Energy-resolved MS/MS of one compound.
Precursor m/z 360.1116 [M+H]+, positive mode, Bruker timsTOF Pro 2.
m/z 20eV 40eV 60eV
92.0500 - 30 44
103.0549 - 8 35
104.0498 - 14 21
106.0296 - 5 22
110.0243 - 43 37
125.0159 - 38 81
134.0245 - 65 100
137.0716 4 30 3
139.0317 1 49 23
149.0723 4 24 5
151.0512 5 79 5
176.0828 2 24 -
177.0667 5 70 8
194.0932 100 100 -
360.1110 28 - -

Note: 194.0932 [C9H12N3O2+] is the top peak at low CE, replaced by 134.0245 [C7H4NO2+] once the energy is high.
Fragments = 194.0932 C9H12N3O2+; 177.0667 C9H9N2O2+; 139.0317 C8H8Cl+; 137.0716 C7H9N2O+; 134.0245 C7H4NO2+; 125.0159 C7H6Cl+; 110.0243 C5H4NO2+; 106.0296 C6H4NO+
Formula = C18H18ClN3O3
Smiles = NC(=O)c1ncoc1C1C2CC1N(C(=O)CCc1ccc(Cl)cc1)C2
